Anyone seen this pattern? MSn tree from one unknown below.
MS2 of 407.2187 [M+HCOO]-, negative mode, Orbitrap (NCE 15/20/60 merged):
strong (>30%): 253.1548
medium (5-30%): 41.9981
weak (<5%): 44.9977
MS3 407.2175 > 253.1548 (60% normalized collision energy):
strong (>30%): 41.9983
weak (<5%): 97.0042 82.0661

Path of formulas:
C21H31N2O6- -(C8H10O3)-> C13H21N2O3-
Give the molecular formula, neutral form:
C20H30N2O4
Report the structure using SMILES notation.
CCCCC(C=O)NC(=O)C(CC(C)C)NC(=O)OCc1ccccc1
Name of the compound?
calpeptin
